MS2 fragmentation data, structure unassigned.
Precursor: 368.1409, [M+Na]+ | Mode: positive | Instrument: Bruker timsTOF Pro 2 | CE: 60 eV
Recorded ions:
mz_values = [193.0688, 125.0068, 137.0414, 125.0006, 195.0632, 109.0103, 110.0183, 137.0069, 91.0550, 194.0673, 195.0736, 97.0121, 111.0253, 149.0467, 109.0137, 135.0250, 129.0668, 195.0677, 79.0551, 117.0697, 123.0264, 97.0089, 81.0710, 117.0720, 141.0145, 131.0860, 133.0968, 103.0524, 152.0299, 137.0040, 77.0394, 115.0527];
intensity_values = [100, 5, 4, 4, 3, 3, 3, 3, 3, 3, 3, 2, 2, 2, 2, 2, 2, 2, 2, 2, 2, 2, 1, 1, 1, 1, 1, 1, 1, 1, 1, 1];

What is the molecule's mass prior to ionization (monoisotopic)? 345.1511. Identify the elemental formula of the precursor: C18H23N3NaO2S+. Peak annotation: 193.0688 C11H13OS+, 137.0414 C8H9S+, 125.0068 C6H5OS+. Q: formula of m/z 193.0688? C11H13OS+. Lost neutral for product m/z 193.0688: C7H10N3NaO. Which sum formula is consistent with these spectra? C18H23N3O2S. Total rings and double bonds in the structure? 9. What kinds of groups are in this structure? amide, thiophene. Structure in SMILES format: Cc1nc(C2(NC(=O)c3cc4c(s3)CCCCCC4)CCC2)no1.
